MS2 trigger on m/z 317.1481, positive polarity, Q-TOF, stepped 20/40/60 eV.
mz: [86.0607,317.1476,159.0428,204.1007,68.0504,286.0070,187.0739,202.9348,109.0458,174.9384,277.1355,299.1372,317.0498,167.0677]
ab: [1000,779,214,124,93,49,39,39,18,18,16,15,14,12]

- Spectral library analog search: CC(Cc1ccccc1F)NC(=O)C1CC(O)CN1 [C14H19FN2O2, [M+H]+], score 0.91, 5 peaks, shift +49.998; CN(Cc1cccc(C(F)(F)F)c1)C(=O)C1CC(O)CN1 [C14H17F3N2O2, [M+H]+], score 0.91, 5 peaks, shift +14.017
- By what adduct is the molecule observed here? [M+H]+
- Which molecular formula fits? C15H19F3N2O2
- State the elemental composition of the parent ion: C15H20F3N2O2+
- Candidate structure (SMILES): CC(Cc1ccc(C(F)(F)F)cc1)NC(=O)C1CC(O)CN1
- Best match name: 4-hydroxy-N-{1-[4-(trifluoromethyl)phenyl]propan-2-yl}pyrrolidine-2-carboxamide
